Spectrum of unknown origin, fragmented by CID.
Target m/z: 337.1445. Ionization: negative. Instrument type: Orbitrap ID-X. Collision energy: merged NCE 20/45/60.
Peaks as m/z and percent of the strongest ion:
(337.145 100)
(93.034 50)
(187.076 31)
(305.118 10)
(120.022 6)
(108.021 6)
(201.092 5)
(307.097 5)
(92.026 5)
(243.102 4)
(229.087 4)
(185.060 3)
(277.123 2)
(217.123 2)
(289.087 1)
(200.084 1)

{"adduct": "[M-H]-", "neutral_mass": "338.1518", "precursor_ion": "C21H21O4-", "fragments": "305.118 C20H17O3-, 187.076 C12H11O2-, 93.034 C6H5O-", "neutral_losses": "CH4O (methanol) to 305.118", "formula": "C21H22O4", "rdbe": "11", "class": "Linear 1,3-diarylpropanoids", "np_class": "Shikimates and Phenylpropanoids / Flavonoids", "groups": "ketone; phenol; methoxy; benzene ring", "smiles": "C=C(C)C(C)c1cc(C=CC(=O)c2ccc(O)cc2)c(OC)cc1O", "name": "Licochalcone E", "reported_from": "Glycyrrhiza inflata, Glycyrrhiza glabra"}
